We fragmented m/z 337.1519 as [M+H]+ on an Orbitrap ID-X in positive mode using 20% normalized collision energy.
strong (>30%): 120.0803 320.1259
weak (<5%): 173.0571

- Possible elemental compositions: C18H19F3N2O (-1.0 ppm), C10H23F3N4O3S (+1.0 ppm), C15H20N4O5 (+3.7 ppm); 22 CHNOPSFCl formulas within 5 ppm
- Composition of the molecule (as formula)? C18H19F3N2O
- Which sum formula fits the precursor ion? C18H20F3N2O+
- Structure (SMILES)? NC(CNC(=O)CC(c1ccccc1)C(F)(F)F)c1ccccc1
